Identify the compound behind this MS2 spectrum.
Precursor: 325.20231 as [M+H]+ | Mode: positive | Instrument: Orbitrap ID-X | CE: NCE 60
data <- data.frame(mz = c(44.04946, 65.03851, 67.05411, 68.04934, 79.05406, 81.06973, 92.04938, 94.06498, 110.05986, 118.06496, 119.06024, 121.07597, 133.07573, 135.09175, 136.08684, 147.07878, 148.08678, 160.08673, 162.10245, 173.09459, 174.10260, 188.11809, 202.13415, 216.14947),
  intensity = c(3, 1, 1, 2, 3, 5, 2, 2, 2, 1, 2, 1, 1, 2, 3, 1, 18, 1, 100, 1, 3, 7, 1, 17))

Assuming [M+H]+, subtracting the adduct gives 325.20231 - 1.0073 = 324.1950 Da for the neutral.
Of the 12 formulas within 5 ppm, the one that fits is C19H24N4O (+0.1 ppm, RDBE 10).
How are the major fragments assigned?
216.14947 C13H18N3+, loss of C6H7NO
188.11809 C11H14N3+, loss of C8H11NO
162.10245 C9H12N3+, loss of C10H13NO
148.08678 C8H10N3+, loss of C11H15NO
136.08684 C7H10N3+, loss of C12H15NO
81.06973 C6H9+, loss of C13H16N4O
79.05406 C6H7+, loss of C13H18N4O
Cleavage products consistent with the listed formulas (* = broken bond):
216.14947 *CC1CCCN(c2cc(C3CC3)ncn2)C1
188.11809 *CCCN(C*)c1cc(C2CC2)ncn1
136.08684 *N(*)c1cc(C2CC2)ncn1
The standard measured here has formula C19H24N4O and structure C1CCN(c2cc(C3CC3)ncn2)CC1COc1cccc(C)n1.
